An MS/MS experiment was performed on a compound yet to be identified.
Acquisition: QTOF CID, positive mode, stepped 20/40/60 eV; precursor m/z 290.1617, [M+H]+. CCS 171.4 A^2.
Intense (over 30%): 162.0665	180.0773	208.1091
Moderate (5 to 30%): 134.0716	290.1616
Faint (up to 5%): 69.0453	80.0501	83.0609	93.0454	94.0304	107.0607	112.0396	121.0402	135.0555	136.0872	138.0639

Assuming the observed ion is [M+H]+, M is 290.1617 - 1.0073 = 289.1544 Da.
Tolerance 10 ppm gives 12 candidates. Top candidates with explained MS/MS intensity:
C9H22F3N5S -1.3 ppm, 36%
C14H19N5O2 +1.9 ppm, 100%
C11H20FN5O3 -2.1 ppm, 9%
C9H20ClN9 +4.9 ppm, 93%
C9H19F4N5O +6.4 ppm, 34%
We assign C14H19N5O2, which fits the MS/MS peaks best (+1.9 ppm; RDBE = 8).
Main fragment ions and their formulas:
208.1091 C10H14N3O2+, loss of C4H6N2
180.0773 C8H10N3O2+, loss of C6H10N2
162.0665 C8H8N3O+, loss of C6H12N2O
134.0716 C7H8N3+, loss of C7H12N2O2
83.0609 C4H7N2+, loss of C10H13N3O2
Possible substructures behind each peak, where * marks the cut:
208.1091 *CCNc1ncc(C(=O)OCC)c(C)n1
180.0773 *Nc1ncc(C(=O)OCC)c(C)n1
162.0665 *CCNc1ncc(C(*)=O)c(C)n1
134.0716 *CCNc1ncc(*)c(C)n1
Taken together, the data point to ethyl 4-methyl-2-{[2-(2-methyl-1H-imidazol-1-yl)ethyl]amino}pyrimidine-5-carboxylate (C14H19N5O2; CCOC(=O)c1cnc(NCCn2ccnc2C)nc1C).
